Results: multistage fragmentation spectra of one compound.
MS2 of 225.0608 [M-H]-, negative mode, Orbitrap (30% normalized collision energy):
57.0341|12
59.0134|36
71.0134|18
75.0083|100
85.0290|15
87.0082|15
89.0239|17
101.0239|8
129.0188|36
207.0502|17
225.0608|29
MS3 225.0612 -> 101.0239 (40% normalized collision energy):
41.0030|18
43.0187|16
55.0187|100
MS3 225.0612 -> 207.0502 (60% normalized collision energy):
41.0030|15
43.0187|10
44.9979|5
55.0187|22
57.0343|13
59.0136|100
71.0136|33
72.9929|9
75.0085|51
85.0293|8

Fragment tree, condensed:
C7H13O8- -(C3H8O5)-> C4H5O3-
C7H13O8- -(H2O)-> C7H11O7-
FORMULA: C7H14O8
NAME: Glucoheptonic acid
SMILES: OC(=O)C(O)C(O)C(O)C(O)C(O)CO
